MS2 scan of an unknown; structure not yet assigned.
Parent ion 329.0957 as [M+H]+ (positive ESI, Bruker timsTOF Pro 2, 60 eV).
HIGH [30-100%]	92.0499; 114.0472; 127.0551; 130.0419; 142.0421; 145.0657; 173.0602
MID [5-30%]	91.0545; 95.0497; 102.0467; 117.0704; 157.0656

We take [M+H]+, so the intact neutral weighs 329.0957 - 1.0073 = 328.0884 Da.
formula_candidates=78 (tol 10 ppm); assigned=C17H16N2O3S; error=+0.8 ppm; rdbe=11
Candidate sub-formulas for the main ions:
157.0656 C11H9O+, loss of C6H8N2O2S
145.0657 C10H9O+, loss of C7H8N2O2S
142.0421 C10H6O+, loss of C7H11N2O2S
127.0551 C10H7+, loss of C7H10N2O3S
117.0704 C9H9+, loss of C8H8N2O3S
114.0472 C9H6+, loss of C8H11N2O3S
92.0499 C6H6N+, loss of C11H11NO3S
Parts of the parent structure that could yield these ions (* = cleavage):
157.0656 *c1ccc(OC)c2ccccc12
145.0657 *Oc1ccc(*)c2ccccc12
142.0421 *Oc1ccc(*)c2ccccc12
127.0551 *c1ccc(*)c2ccccc12
Compound: COc1ccc(S(=O)(=O)NCc2ccccn2)c2ccccc12; Formula: C17H16N2O3S
